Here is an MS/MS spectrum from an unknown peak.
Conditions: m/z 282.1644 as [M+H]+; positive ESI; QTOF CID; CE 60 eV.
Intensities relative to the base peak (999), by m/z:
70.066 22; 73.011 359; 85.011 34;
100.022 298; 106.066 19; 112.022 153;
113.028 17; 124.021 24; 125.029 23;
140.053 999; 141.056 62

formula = C14H23N3OS
name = N-cyclopentyl-2-{[2-(5-methyl-1,3-thiazol-2-yl)propan-2-yl]amino}acetamide
smiles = Cc1cnc(C(C)(C)NCC(=O)NC2CCCC2)s1
